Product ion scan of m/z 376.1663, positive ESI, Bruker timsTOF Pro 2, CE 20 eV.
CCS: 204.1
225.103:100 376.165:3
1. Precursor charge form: [M+H]+
2. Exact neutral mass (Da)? 375.1583
3. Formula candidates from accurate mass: C22H21N3O3 (+2.0 ppm), C17H30ClN3S2 (+5.5 ppm), C27H21NO (-8.8 ppm); 85 CHNOPSFCl formulas within 10 ppm
4. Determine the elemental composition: C22H21N3O3
5. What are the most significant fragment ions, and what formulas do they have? 225.103 C14H13N2O+
6. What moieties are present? ester; amide; benzene ring; pyrazole
7. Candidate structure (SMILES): CC(=O)Nc1ccc(OC(=O)c2nn(-c3ccc(C)cc3)c3c2CCC3)cc1
